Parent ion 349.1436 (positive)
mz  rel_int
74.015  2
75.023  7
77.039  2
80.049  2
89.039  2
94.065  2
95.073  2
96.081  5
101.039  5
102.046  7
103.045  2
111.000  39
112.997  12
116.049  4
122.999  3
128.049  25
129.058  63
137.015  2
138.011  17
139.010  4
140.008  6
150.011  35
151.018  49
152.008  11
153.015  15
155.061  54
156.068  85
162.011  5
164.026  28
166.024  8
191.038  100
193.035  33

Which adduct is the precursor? [M+H]+. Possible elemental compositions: C9H19F3N6O5 (-1.7 ppm), C15H17F5N4 (-2.9 ppm), C17H21ClN4O2 (+2.9 ppm), C22H21ClN2 (-8.6 ppm), C12H23F3N2O4S (+9.4 ppm); 82 CHNOPSFCl formulas within 10 ppm. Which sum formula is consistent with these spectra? C17H21ClN4O2. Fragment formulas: 191.038 C10H8ClN2+; 156.068 C10H8N2+; 155.061 C10H7N2+. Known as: 2-(1-{[1-(4-chlorophenyl)-1H-pyrazol-3-yl]methyl}-3-hydroxypiperidin-3-yl)acetamide. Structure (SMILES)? NC(=O)CC1(O)CCCN(Cc2ccn(-c3ccc(Cl)cc3)n2)C1. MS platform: Bruker timsTOF Pro 2. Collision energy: 60 eV. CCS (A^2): 184.6.
